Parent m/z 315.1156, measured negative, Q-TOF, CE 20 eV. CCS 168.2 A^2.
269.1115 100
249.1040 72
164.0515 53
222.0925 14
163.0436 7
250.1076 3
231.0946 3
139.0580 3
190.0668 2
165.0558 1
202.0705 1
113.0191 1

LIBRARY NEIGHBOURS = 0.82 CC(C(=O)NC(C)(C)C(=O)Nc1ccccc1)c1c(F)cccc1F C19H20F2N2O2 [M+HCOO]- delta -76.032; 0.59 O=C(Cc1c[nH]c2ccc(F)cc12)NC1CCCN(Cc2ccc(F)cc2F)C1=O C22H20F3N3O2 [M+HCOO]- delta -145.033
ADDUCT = [M+HCOO]-
FORMULA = C13H16F2N2O2
FRAGMENTS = 269.1115 C13H15F2N2O2-, 249.1040 C13H14FN2O2-, 164.0515 C9H7FNO-
RDBE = 6
SMILES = CC(NC(=O)C1CC(O)CN1)c1ccc(F)cc1F
